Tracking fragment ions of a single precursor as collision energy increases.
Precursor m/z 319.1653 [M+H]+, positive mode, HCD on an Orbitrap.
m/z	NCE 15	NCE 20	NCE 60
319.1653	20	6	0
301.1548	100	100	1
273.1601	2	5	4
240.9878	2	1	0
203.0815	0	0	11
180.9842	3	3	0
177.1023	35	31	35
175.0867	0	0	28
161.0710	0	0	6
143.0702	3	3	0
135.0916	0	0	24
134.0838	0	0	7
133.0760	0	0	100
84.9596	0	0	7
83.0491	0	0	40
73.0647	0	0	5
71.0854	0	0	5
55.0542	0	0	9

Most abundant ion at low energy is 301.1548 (C17H21N2O3+); at high energy it is 133.0760 (C8H9N2+).
{"formula": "C17H22N2O4", "class": "Indoles and derivatives", "smiles": "CC(=O)N1CCc2cc(NC(=O)CC(C)(C)CC(=O)O)ccc21", "name": "5-[(1-acetyl-2,3-dihydro-1H-indol-5-yl)amino]-3,3-dimethyl-5-oxopentanoic acid"}
